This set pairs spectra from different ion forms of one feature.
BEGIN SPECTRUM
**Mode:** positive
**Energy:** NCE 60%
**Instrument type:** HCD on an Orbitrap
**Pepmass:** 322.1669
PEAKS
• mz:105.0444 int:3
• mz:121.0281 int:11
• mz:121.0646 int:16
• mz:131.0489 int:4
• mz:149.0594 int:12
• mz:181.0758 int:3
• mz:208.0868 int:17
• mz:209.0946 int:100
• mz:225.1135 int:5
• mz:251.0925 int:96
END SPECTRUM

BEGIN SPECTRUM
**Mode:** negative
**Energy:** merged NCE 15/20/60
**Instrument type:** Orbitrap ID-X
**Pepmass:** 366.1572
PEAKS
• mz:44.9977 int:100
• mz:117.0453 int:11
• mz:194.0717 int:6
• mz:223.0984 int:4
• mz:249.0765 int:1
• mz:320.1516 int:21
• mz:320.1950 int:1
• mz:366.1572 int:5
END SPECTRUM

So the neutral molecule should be 321.1596 from 322.1669 as [M+H]+; 321.1590 from 366.1572 as [M+HCOO]-.
{"formula": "C18H19N5O", "fragments": "from the [M+H]+ precursor, 149.0594 C7H7N3O+", "smiles": "O=C(NCc1ccc(-n2cnc3ccccc32)nc1)NC1CCC1"}
